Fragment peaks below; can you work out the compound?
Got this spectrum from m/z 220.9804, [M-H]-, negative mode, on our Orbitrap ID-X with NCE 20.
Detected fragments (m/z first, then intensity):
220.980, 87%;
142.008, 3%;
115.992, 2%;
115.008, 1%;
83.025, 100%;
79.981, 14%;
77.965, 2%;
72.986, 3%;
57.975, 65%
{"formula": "C4H6N4O3S2", "smiles": "CC(=O)Nc1nnc(S(N)(=O)=O)s1", "name": "acetazolamide"}
